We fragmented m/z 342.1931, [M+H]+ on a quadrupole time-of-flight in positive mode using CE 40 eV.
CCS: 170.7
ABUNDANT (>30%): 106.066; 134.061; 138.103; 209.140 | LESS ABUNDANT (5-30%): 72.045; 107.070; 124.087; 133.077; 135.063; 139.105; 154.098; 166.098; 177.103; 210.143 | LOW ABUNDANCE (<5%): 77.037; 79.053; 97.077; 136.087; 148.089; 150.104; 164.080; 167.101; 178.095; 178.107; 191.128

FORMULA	C18H23N5O2
FRAGMENTS	209.140 C10H17N4O+, 177.103 C10H13N2O+, 166.098 C8H12N3O+, 154.098 C7H12N3O+, 138.103 C7H12N3+, 134.061 C8H8NO+, 124.087 C6H10N3+, 106.066 C7H8N+
SMILES	Cc1ccc(CC(=O)N2CCOC(c3ccnc(N(C)C)n3)C2)cn1
NAME	1-{2-[2-(dimethylamino)pyrimidin-4-yl]morpholin-4-yl}-2-(6-methylpyridin-3-yl)ethan-1-one
